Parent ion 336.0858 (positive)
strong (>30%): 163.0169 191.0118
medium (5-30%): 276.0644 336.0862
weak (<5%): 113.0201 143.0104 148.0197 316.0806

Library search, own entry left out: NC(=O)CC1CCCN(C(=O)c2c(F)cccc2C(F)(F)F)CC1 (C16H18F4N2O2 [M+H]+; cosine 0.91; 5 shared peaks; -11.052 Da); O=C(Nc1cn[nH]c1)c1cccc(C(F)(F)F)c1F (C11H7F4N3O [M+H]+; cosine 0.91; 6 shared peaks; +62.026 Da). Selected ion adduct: [M+H]+. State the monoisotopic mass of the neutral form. 335.0781. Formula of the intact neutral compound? C14H13F4NO4. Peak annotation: 276.0644 C12H10F4NO2+, 191.0118 C8H3F4O+, 163.0169 C7H3F4+. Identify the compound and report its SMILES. COC(=O)C1CN(C(=O)c2ccc(F)cc2C(F)(F)F)CCO1. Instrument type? Bruker timsTOF Pro 2. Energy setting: 20/40/60 eV combined. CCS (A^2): 161.2.
